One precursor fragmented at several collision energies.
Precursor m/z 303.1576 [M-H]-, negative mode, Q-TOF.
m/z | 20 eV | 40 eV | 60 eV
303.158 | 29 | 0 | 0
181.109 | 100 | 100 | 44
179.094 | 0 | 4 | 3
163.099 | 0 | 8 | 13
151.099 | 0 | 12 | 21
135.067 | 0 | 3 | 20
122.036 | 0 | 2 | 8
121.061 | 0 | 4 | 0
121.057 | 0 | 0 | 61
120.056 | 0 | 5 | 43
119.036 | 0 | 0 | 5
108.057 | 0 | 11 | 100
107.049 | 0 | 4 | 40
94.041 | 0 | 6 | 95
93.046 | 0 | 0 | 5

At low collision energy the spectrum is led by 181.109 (C8H13N4O-); at high energy, 108.057 (C5H6N3-) takes over.
Note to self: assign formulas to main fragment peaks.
181.109 C8H13N4O-, 163.099 C8H11N4-, 151.099 C7H11N4-, 135.067 C6H7N4-, 120.056 C6H6N3-, 108.057 C5H6N3-, 94.041 C4H4N3-
Molecular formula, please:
C14H20N6O2
Annotation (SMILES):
Cc1ccnn1CC(=O)N(C)CC1OCCC1c1ncn[nH]1
Give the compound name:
N-methyl-2-(5-methyl-1H-pyrazol-1-yl)-N-{[(2S,3S)-3-(1H-1,2,4-triazol-5-yl)oxolan-2-yl]methyl}acetamide
